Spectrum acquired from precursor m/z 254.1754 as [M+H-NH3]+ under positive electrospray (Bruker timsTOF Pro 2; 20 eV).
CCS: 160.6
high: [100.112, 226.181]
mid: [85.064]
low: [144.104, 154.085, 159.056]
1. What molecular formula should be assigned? C14H26N2O3
2. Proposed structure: CCC(NC(=O)CC1CCCCO1)(C(N)=O)C(C)C
